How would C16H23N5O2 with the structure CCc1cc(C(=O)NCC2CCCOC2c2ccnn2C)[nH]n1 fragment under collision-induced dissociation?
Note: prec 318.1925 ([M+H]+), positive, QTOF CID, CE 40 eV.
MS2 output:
m/z | int | ion
83.061 | 2 | C4H7N2+
94.065 | 3 | C6H8N+
95.060 | 14 | C5H7N2+
97.065 | 4 | C6H9O+
108.081 | 3 | 
121.076 | 6 | C7H9N2+
122.086 | 4 | C7H10N2+
123.056 | 100 | C6H7N2O+
133.076 | 4 | C8H9N2+
134.084 | 2 | C8H10N2+
135.092 | 7 | C8H11N2+
149.108 | 5 | C9H13N2+
161.108 | 2 | C10H13N2+
167.119 | 90 | C9H15N2O+
179.118 | 14 | C10H15N2O+
Ion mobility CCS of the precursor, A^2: 177.7
